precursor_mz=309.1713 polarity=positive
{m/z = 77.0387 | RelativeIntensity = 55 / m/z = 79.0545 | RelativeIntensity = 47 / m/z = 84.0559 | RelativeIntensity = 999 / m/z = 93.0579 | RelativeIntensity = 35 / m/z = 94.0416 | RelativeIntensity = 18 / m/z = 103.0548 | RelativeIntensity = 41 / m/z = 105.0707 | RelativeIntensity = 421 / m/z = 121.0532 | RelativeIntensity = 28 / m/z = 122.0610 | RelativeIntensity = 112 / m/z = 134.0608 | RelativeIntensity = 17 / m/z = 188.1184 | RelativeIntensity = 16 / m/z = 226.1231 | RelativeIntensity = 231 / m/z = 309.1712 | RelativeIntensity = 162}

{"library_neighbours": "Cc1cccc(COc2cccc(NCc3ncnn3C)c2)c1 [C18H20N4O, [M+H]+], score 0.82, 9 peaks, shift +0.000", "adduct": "[M+H]+", "candidate_formulas": "C18H20N4O (+1.0 ppm), C18H28S2 (+2.5 ppm), C13H20F4N4 (+5.2 ppm), C15H26F2O2S (+6.1 ppm), C12H22F2N4O3 (-6.4 ppm); 24 CHNOPSFCl formulas within 10 ppm", "formula": "C18H20N4O", "fragments": "226.1231 C15H16NO+; 105.0707 C8H9+; 84.0559 C3H6N3+", "name": "N-[(4-methyl-4H-1,2,4-triazol-3-yl)methyl]-3-[(2-methylphenyl)methoxy]aniline", "smiles": "Cc1ccccc1COc1cccc(NCc2nncn2C)c1", "instrument": "Bruker timsTOF Pro 2", "collision_energy": "stepped 20/40/60 eV", "ccs": "168.5"}
